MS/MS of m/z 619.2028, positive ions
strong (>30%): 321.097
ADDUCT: [2M+Na]+
FORMULA: C15H14N4O3
FRAGMENTS: 321.097 C15H14N4NaO3+
INSTRUMENT: Bruker timsTOF Pro 2
COLLISION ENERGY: 20 eV
CCS: 235.6
